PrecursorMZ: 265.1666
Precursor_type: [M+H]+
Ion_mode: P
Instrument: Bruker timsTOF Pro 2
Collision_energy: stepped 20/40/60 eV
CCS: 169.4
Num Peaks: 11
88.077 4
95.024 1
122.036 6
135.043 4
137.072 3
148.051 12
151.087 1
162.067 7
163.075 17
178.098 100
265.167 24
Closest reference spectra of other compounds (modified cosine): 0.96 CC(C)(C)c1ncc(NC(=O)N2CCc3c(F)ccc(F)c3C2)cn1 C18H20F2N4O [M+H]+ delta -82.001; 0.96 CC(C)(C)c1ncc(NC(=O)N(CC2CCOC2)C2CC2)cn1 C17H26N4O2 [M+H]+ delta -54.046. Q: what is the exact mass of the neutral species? 264.1586. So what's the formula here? C13H20N4O2. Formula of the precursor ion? C13H21N4O2+. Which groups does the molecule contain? urea; morpholine; pyrimidine. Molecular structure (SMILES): C1COCCN1C(=O)Nc1cnc(C(C)(C)C)nc1.
